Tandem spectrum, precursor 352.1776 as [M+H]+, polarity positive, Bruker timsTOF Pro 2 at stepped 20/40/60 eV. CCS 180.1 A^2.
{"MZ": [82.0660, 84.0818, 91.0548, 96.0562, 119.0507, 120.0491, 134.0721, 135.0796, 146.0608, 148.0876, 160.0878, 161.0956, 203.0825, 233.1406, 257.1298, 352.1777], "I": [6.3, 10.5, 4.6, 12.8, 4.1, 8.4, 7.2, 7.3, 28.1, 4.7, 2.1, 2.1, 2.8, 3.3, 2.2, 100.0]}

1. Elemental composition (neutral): C19H21N5O2
2. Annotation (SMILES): CC(Oc1ccccc1C#N)C(=O)N1CCC(Nc2cccnn2)CC1
3. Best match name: 2-[(1-oxo-1-{4-[(pyridazin-3-yl)amino]piperidin-1-yl}propan-2-yl)oxy]benzonitrile
